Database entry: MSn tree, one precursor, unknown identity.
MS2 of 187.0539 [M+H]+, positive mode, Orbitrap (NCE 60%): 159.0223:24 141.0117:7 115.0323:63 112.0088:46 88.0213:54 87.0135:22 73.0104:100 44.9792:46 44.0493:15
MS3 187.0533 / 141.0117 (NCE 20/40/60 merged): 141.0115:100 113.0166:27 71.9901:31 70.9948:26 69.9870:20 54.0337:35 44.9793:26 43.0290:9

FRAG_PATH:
C7H11N2O2S+, minus C2H6O gives C5H5N2OS+
- Which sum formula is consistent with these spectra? C7H10N2O2S
- Best-matching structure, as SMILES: CCNc1nc(C)c(C(=O)O)s1
